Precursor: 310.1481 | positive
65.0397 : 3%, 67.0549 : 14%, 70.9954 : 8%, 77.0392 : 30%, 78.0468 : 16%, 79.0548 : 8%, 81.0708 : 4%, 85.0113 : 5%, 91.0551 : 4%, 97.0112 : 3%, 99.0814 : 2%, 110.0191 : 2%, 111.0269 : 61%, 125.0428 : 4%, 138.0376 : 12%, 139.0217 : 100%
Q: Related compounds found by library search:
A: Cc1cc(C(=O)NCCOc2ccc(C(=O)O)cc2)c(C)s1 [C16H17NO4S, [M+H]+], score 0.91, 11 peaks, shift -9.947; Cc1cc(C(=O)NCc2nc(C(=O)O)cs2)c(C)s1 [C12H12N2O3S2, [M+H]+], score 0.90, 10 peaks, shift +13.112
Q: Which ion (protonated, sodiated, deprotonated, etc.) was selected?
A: [M+H]+
Q: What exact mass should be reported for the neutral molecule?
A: 309.1399
Q: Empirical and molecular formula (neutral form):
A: C16H23NO3S
Q: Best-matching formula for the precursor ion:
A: C16H24NO3S+
Q: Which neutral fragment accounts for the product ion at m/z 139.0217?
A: C9H17NO2
Q: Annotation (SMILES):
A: Cc1cc(C(=O)N(CC2CCOCC2)C2COC2)c(C)s1
Q: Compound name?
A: 2,5-dimethyl-N-[(oxan-4-yl)methyl]-N-(oxetan-3-yl)thiophene-3-carboxamide
Q: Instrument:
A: Bruker timsTOF Pro 2
Q: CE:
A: 60 eV
Q: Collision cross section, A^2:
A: 172.9
